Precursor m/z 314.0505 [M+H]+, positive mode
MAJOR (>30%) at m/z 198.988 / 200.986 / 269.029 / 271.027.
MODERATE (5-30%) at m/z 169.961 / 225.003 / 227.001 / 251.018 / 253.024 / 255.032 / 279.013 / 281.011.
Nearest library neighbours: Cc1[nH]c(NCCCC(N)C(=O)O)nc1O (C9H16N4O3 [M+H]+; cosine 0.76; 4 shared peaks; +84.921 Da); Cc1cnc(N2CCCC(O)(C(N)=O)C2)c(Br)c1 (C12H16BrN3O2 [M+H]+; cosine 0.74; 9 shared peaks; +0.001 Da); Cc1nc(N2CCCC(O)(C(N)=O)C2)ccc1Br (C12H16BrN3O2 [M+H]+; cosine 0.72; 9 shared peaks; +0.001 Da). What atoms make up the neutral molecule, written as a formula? C12H16BrN3O2. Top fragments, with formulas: 279.013 C12H12BrN2O+; 269.029 C11H14BrN2O+; 251.018 C11H12BrN2+; 225.003 C9H10BrN2+; 198.988 C7H8BrN2+; 169.961 C6H5BrN+. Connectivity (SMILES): Cc1cc(Br)cnc1N1CCCC(O)(C(N)=O)C1. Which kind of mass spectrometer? Bruker timsTOF Pro 2. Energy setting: 40 eV. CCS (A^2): 157.2.
